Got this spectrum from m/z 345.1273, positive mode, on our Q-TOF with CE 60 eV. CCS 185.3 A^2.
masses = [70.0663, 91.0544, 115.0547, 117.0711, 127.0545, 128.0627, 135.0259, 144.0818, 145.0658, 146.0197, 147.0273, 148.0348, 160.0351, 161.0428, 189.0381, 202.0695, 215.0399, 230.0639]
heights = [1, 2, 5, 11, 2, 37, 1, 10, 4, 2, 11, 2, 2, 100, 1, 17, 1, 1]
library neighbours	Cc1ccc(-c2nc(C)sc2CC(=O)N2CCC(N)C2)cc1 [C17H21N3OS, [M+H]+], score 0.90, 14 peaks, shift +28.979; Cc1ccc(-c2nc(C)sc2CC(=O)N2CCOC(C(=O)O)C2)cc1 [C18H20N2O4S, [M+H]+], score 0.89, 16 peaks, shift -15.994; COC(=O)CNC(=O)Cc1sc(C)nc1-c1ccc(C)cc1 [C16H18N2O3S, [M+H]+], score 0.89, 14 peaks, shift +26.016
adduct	[M+H]+
candidate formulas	C10H22ClFN6O2S (+0.8 ppm), C18H18ClFN4 (-1.1 ppm), C18H20N2O3S (+1.6 ppm), C21H16F4 (+3.5 ppm), C14H20N2O8 (-5.6 ppm); 82 CHNOPSFCl formulas within 10 ppm
formula	C18H20N2O3S
smiles	Cc1ccc(-c2nc(C)sc2CC(=O)N2CCCC2C(=O)O)cc1
